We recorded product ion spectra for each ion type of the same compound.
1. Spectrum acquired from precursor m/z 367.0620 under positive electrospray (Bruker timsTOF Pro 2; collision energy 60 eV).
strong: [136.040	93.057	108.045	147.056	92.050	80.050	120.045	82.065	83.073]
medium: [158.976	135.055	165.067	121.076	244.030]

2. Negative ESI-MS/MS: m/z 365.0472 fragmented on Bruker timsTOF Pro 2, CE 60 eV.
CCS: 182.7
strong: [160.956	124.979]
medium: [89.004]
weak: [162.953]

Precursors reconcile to 366.0547 from 367.0620 as [M+H]+, 366.0545 from 365.0472 as [M-H]-.
{"formula": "C17H16Cl2N2O3", "fragments": "from the [M-H]- precursor, 160.956 C6H3Cl2O-, 124.979 C6H2ClO-, 89.004 C6HO-", "smiles": "O=C(O)c1cccnc1CN1CCC(Oc2ccc(Cl)c(Cl)c2)C1"}
